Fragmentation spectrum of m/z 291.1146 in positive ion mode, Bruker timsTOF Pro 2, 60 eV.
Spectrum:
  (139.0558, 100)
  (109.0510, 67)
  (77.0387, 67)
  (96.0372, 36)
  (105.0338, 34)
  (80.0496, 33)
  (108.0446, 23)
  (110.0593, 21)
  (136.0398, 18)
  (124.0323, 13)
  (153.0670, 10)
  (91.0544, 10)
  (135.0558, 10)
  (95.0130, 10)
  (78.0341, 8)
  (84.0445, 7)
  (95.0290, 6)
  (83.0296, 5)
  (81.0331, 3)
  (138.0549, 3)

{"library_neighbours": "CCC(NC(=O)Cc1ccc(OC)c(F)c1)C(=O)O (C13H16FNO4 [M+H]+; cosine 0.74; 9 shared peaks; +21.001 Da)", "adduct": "[M+H]+", "formula": "C15H15FN2O3", "precursor_ion": "C15H16FN2O3+", "fragments": "139.0558 C8H8FO+; 110.0593 C6H8NO+; 109.0510 C6H7NO+; 108.0446 C6H6NO+; 105.0338 C7H5O+; 96.0372 C6H5F+; 80.0496 C5H6N+; 77.0387 C6H5+", "diagnostic_ions": "91.0544 = benzyl/tropylium; 77.0387 = phenyl", "groups": "amide, methoxy, benzene ring, pyridine, aryl fluoride", "smiles": "O=C(NCc1ccc(OC)c(F)c1)c1ccc(=O)n(C)c1"}
